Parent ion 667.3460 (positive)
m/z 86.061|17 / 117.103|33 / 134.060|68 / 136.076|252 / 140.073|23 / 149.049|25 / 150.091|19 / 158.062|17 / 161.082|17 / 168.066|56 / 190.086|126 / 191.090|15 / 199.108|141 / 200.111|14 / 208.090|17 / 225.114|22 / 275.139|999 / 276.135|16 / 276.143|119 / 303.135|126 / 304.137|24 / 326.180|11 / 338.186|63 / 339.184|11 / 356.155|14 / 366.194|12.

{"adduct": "[2M+H]+", "formula": "C17H23N3O4", "name": "2-{N-ethyl-1-[1-(4-methoxyphenyl)-5-oxopyrrolidin-3-yl]formamido}-N-methylacetamide", "smiles": "CCN(CC(=O)NC)C(=O)C1CC(=O)N(c2ccc(OC)cc2)C1", "instrument": "Bruker timsTOF Pro 2", "collision_energy": "60 eV", "ccs": "249.9"}
